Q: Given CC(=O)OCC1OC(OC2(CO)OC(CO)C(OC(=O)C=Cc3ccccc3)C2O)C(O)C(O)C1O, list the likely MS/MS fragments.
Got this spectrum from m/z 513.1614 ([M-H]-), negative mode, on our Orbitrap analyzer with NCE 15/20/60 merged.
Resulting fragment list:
peaks <- data.frame(mz = c(59.014, 103.055, 147.045, 323.098, 365.107),
  intensity = c(3, 2, 100, 2, 6))
